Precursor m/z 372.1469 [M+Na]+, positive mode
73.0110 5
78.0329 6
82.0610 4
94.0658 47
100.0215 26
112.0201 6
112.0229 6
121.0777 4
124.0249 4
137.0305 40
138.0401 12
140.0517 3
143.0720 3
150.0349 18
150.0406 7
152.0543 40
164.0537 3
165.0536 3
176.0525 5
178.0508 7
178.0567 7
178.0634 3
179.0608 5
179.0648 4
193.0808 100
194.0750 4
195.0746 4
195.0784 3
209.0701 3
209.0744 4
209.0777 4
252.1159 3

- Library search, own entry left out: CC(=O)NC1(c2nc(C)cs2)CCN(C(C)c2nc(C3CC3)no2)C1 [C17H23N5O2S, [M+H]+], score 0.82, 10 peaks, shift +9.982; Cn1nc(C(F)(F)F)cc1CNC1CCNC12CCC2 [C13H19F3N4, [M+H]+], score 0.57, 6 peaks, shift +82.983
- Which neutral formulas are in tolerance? C16H23N5O2S (+1.2 ppm), C11H23F4N5OS (+5.0 ppm), C23H24ClN (-5.9 ppm), C11H21F2N9S (-9.1 ppm), C12H27Cl2F2N5 (-10.0 ppm); 53 CHNOPSFCl formulas within 10 ppm
- Molecular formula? C16H23N5O2S
- Fragment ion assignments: 193.0808 C10H13N2S+; 100.0215 C4H6NS+; 94.0658 C6H8N+
- Hydrogen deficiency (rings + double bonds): 8
- Substructures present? amide, tertiary amine, pyrrolidine, thiazole
- Proposed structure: CCc1noc(C(C)N2CCC(NC(C)=O)(c3nc(C)cs3)C2)n1
- Instrument: Bruker timsTOF Pro 2
- Collision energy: 60 eV
- CCS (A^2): 187.7
